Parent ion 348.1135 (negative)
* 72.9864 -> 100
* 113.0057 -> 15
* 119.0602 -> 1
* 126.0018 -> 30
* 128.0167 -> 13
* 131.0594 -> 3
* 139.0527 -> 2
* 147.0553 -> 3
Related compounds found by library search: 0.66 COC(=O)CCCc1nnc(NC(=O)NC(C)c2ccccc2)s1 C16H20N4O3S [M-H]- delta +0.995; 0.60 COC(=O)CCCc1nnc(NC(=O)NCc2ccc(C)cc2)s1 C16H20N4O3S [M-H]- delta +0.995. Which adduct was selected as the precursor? [M-H]-. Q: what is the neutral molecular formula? C15H19N5O3S. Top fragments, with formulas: 147.0553 C8H7N2O-. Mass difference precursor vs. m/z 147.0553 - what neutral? C7H11N3O2S. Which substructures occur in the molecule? ester; methoxy; urea; pyridine. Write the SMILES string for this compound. COC(=O)CCCc1nnc(NC(=O)NCc2ncccc2C)s1. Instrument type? Bruker timsTOF Pro 2. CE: 60 eV. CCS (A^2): 202.6.
